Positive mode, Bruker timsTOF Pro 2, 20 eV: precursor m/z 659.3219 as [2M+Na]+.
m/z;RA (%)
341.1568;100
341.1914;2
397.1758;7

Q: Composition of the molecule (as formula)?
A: C14H21F3N4O
